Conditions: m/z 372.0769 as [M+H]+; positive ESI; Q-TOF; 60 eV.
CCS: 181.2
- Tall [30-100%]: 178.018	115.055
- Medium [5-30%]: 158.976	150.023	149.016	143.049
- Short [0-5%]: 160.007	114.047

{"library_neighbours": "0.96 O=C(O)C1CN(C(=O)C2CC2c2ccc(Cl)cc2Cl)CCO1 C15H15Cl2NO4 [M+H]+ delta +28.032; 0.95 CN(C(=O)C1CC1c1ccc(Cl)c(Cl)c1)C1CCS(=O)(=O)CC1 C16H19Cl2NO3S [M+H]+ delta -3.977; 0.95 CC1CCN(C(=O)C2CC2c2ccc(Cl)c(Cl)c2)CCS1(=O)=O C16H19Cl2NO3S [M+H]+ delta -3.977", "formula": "C17H19Cl2NO4", "fragments": "158.976 C7H5Cl2+; 150.023 C9H7Cl+; 149.016 C9H6Cl+; 143.049 C10H7O+; 115.055 C9H7+", "groups": "carboxylic acid; amide; benzene ring; aryl chloride", "smiles": "O=C(O)CN(C(=O)C1CC1c1ccc(Cl)cc1Cl)C1CCOCC1"}
